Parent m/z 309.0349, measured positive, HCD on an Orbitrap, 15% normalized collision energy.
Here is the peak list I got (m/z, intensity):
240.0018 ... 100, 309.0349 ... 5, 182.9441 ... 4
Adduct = [M+H]+
Formula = C12H13BrN4O
Fragments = 240.0018 C10H11BrNO+, 182.9441 C7H4BrO+
Smiles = CC(CNC(=O)c1cccc(Br)c1)n1cncn1
